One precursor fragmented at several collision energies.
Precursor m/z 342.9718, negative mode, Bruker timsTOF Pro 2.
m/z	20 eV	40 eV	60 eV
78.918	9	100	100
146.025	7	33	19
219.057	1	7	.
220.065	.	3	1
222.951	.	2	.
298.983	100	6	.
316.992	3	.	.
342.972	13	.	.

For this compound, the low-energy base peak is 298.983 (C14H8BrN2O-) and the high-energy base peak is 78.918 (Br-).
{"adduct": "[M-H]-", "fragments": "298.983 C14H8BrN2O-; 78.918 Br-", "formula": "C15H9BrN2O3", "smiles": "O=C(O)c1ccccc1-c1nnc(-c2ccc(Br)cc2)o1", "name": "2-[5-(4-bromophenyl)-1,3,4-oxadiazol-2-yl]benzoic acid"}
